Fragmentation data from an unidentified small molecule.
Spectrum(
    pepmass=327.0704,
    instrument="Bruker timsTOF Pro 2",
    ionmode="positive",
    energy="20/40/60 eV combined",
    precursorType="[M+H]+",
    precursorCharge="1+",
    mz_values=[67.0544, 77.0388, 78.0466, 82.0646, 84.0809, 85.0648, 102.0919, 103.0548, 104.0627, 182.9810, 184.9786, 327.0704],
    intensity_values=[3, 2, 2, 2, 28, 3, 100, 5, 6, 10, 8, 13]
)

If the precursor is [M+H]+, then M = 327.0704 - 1.0073 = 326.0631 Da.
Elemental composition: C14H19BrN2O2, +0.4 ppm, RDBE 6.
Identify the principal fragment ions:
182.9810 C8H8Br+, loss of C6H12N2O2
104.0627 C8H8+, loss of C6H12BrN2O2
103.0548 C8H7+, loss of C6H13BrN2O2
102.0919 C5H12NO+, loss of C9H8BrNO
84.0809 C5H10N+, loss of C9H10BrNO2
Fragment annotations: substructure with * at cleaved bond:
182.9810 *Cc1cccc(C)c1Br
104.0627 *Cc1cccc(C)c1*
103.0548 *Cc1cccc(C)c1*
102.0919 *N1CCCC1CO
All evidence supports C14H19BrN2O2 with the connectivity Cc1cccc(CNC(=O)N2CCCC2CO)c1Br.
